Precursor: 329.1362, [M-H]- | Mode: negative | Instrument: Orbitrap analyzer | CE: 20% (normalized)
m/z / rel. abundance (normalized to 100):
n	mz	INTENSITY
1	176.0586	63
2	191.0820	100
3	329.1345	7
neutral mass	330.1440
candidate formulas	C15H18N6O3 (-1.7 ppm), C12H27O8P (-2.7 ppm), C8H23FN8OS2 (+4.4 ppm); 31 CHNOPSFCl formulas within 5 ppm
formula	C15H18N6O3
smiles	c1c2c(cc(NC(=O)NCc3cnn(C)n3)c1OC)NC(=O)CC2
